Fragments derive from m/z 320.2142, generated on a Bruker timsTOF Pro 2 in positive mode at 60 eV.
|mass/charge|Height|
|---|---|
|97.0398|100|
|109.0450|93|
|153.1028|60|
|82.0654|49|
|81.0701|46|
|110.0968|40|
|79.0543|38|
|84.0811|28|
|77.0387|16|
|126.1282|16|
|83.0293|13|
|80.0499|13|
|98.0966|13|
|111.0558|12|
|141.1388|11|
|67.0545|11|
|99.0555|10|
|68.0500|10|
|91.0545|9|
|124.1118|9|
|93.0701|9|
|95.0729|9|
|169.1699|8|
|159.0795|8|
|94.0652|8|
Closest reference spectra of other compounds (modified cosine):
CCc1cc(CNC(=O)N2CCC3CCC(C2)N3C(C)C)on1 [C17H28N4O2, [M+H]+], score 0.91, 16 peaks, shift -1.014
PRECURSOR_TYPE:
[M+H]+
What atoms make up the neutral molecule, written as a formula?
C18H26FN3O
Annotated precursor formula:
C18H27FN3O+
Telltale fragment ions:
109.0450 = fluorobenzyl; 77.0387 = phenyl
Number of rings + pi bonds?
7
Molecular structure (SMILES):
c1(CNC(=O)N2CCC3CCC(C2)N3C(C)C)cccc(F)c1
